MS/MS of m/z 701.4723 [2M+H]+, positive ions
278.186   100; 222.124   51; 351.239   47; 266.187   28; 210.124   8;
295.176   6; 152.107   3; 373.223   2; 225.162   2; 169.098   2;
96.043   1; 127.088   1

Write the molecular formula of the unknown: C18H30N4O3. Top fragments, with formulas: 351.239 C18H31N4O3+; 278.186 C15H24N3O2+; 222.124 C11H16N3O2+. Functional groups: amide, lactam, methoxy, pyrazole. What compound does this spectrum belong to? N-{[(2R,3S)-1-tert-butyl-2-[1-(2-methoxyethyl)-1H-pyrazol-4-yl]-5-oxopyrrolidin-3-yl]methyl}propanamide. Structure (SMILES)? CCC(=O)NCC1CC(=O)N(C(C)(C)C)C1c1cnn(CCOC)c1. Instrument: Bruker timsTOF Pro 2. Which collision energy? 40 eV. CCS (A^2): 280.7.
